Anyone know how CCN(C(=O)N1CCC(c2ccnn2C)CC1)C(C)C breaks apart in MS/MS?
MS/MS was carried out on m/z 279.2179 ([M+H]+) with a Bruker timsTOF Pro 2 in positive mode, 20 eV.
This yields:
72.0453,41
114.0921,173
149.1081,48
164.0827,85
192.1140,999
237.1715,27
279.2185,88
CCS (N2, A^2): 173.1
